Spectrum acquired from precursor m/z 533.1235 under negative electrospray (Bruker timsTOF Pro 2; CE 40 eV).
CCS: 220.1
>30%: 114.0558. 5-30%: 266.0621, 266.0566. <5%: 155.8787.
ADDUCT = [2M-H]-
FORMULA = C13H14ClNO3
SMILES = O=C(O)C1CCN(C(=O)Cc2cccc(Cl)c2)C1
